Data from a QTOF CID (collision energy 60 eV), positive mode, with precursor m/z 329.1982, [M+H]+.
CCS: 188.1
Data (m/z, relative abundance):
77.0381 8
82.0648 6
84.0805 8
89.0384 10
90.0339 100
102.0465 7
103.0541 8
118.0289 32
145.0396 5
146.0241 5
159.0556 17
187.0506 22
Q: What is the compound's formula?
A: C18H24N4O2
Q: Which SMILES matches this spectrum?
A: CCCN(C(=O)c1ccc(-c2nnc(C)o2)cc1)C1CCN(C)C1
Q: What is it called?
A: 4-(5-methyl-1,3,4-oxadiazol-2-yl)-N-(1-methylpyrrolidin-3-yl)-N-propylbenzamide
